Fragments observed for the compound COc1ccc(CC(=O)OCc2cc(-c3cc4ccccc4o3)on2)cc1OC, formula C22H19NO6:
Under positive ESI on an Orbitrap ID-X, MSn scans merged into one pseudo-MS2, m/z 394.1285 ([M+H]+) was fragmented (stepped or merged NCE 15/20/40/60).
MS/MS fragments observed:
m/e	Int. %	Ion
63.023	7
65.038	6
78.046	5	C6H6+
79.054	6	C6H7+
89.039	40	C7H5+
105.033	8	C7H5O+
107.049	23	C7H7O+
115.054	90
116.050	11
140.050	8	C10H6N+
142.065	15	C10H8N+
145.028	45	C9H5O2+
151.075	65	C9H11O2+
170.060	100	C11H8NO+
198.055	5	C12H8NO2+
216.066	88	C12H10NO3+
